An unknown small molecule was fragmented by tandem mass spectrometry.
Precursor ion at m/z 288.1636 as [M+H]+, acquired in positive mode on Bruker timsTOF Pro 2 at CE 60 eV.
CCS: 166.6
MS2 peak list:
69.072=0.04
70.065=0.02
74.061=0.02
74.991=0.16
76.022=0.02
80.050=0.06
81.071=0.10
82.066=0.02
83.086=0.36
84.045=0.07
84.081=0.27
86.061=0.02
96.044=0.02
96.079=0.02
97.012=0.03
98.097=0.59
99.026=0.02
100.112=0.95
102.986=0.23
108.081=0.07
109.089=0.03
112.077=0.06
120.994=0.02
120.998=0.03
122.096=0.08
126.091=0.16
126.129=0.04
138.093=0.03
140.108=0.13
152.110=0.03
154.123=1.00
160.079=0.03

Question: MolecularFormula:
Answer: C14H25NO3S
Question: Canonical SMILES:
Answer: C1CCC(S(=O)(=O)CCC(=O)N2CCCC(C)C2)C1
Question: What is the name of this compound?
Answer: 3-(cyclopentanesulfonyl)-1-(3-methylpiperidin-1-yl)propan-1-one
